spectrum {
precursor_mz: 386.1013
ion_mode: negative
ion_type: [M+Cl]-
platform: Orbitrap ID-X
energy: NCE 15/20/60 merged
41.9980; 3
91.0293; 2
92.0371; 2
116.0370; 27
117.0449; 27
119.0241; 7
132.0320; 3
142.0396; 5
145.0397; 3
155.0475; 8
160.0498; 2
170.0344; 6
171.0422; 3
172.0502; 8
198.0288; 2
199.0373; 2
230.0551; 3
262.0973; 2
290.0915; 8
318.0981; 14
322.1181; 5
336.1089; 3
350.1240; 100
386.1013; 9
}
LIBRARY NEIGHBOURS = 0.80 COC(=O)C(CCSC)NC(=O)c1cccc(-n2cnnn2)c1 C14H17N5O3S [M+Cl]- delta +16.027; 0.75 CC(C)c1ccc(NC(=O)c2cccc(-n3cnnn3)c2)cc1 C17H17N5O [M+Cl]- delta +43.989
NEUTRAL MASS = 351.1331
CANDIDATE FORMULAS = C17H21NO7 (+0.3 ppm), C18H17N5O3 (-3.5 ppm), C15H27Cl2N3S (+4.6 ppm); 34 CHNOPSFCl formulas within 5 ppm
FORMULA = C18H17N5O3
FRAGMENTS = 350.1240 C18H16N5O3-; 336.1089 C17H14N5O3-; 318.0981 C17H12N5O2-; 41.9980 CNO-
GROUPS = ester; amide; methoxy; benzene ring
SMILES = COC(=O)C(Cc1ccccc1)NC(=O)c1cccc(-n2cnnn2)c1
